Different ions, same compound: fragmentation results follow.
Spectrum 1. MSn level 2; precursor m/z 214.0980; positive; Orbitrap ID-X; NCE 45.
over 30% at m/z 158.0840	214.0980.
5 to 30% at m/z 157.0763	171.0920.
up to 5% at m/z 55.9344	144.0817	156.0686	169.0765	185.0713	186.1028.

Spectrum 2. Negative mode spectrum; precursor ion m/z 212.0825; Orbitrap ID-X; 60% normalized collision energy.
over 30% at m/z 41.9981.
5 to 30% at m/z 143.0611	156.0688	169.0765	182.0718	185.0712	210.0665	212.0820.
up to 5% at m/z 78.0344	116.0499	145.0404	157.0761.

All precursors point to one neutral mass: 213.0907 from 214.0980 as [M+H]+; 213.0898 from 212.0825 as [M-H]-.
formula: C12H11N3O
fragments: from the [M-H]- precursor, 185.0712 C11H9N2O-; 169.0765 C11H9N2-; 156.0688 C10H8N2-; 143.0611 C9H7N2-; 41.9981 CNO-
smiles: O=C1NCCc2[nH]c(-c3ccncc3)cc21
